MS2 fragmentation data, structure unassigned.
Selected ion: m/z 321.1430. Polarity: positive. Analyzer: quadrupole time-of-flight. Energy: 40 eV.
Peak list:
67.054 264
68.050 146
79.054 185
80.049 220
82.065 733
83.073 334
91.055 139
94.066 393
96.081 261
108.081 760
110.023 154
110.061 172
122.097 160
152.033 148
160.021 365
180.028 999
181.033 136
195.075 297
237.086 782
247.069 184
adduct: [M+H]+
formula: C14H19F3N2O3
groups: imide; tertiary amine; morpholine; trifluoromethyl
smiles: CC1CN(C2CC(=O)N(CC(F)(F)F)C2=O)CC(C2CC2)O1
